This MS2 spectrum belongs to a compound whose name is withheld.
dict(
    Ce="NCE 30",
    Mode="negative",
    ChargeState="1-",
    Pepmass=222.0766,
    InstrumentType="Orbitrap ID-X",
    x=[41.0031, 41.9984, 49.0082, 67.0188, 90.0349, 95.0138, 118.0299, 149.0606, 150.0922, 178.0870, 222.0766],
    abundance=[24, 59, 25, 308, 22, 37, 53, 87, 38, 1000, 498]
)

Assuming [M-H]-, subtracting the adduct gives 222.0766 + 1.0073 = 223.0839 Da for the neutral.
Accurate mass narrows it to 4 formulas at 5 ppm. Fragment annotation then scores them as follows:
C6H14ClN5O2 +1.2 ppm, 27%
C9H15F2NOS -1.6 ppm, 27%
C11H13NO4 -2.6 ppm, 100%
C12H14FNS +3.5 ppm, 3%
m/z 150.0922 unexplained by C6H14ClN5O2; explained by C11H13NO4 as C9H12NO-.
Assigned: C11H13NO4; ppm error -2.6; rings + double bonds 6.
Taking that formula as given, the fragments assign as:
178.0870 C10H12NO2-, loss of carbon dioxide (CO2)
149.0606 C9H9O2-, loss of C2H3NO2
118.0299 C7H4NO-, loss of C4H8O3
67.0188 C4H3O-, loss of C7H9NO3
41.9984 CNO-, loss of C10H12O3; cyanate
Annotation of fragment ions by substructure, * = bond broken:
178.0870 *C1CCN(C(=O)c2ccco2)CC1
67.0188 *c1ccco1
ID: O=C(O)C1CCN(C(=O)c2ccco2)CC1  FORMULA: C11H13NO4
